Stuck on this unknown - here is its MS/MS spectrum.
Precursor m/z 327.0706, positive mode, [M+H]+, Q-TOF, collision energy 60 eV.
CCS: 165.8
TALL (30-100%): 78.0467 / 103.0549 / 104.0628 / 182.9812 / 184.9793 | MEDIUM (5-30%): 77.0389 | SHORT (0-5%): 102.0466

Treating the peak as [M+H]+ leaves a neutral of 327.0706 - 1.0073 = 326.0633 Da.
Elemental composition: C14H19BrN2O2, +1.0 ppm, RDBE 6.
Peak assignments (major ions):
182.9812 C8H8Br+, loss of C6H12N2O2
104.0628 C8H8+, loss of C6H12BrN2O2
103.0549 C8H7+, loss of C6H13BrN2O2
77.0389 C6H5+, loss of C8H15BrN2O2; phenyl
Assigned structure Cc1ccc(CN2CC(C)OC(C(N)=O)C2)c(Br)c1; molecular formula C14H19BrN2O2.
